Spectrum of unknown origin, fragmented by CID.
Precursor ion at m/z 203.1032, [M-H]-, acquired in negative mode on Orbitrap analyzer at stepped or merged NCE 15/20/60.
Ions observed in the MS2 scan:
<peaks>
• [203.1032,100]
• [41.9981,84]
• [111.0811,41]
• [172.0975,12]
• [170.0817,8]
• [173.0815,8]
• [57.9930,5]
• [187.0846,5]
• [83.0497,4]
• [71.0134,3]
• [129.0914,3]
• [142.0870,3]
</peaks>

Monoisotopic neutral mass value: 204.1110. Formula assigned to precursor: C8H15N2O4-. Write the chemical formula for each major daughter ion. 187.0846 C8H13NO4-; 172.0975 C8H14NO3-; 170.0817 C8H12NO3-; 111.0811 C7H11O-; 83.0497 C5H7O-; 71.0134 C3H3O2-; 57.9930 CNO2-; 41.9981 CNO-. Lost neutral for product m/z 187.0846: H2N. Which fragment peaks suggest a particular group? 41.9981 = cyanate. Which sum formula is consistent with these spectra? C8H16N2O4. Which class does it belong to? Organic acids and derivatives > Carboxylic acids and derivatives > Carboxylic acid derivatives. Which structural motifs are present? amide. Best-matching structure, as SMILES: O=C(CCCCCCC(=O)NO)NO. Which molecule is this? Suberohydroxamic acid.
